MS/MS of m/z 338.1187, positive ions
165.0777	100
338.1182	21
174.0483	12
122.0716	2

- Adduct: [M+H]+
- Which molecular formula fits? C15H17ClFN5O
- What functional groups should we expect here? urea; benzene ring; aryl fluoride; aryl chloride
- Translate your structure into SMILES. CN(Cc1c(F)cccc1Cl)C(=O)NCc1nnc2n1CCC2
- Which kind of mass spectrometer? Bruker timsTOF Pro 2
- Collision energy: 20 eV
- Collision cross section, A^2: 175.1
